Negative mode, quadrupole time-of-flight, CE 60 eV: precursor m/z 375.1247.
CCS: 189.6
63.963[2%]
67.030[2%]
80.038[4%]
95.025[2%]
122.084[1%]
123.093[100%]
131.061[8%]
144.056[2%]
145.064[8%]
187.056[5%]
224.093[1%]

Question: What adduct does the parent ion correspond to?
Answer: [M-H]-
Question: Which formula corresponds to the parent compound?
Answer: C16H20N6O3S
Question: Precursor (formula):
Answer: C16H19N6O3S-
Question: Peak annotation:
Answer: 123.093 C7H11N2-; 80.038 C4H4N2-
Question: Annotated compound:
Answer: N-[2-methyl-3-(5-oxo-4,5-dihydro-1H-1,2,4-triazol-4-yl)phenyl]-1-(2-methylpropyl)-1H-imidazole-4-sulfonamide
Question: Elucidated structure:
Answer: c1n[nH]c(=O)n1-c1cccc(NS(=O)(=O)c2cn(CC(C)C)cn2)c1C
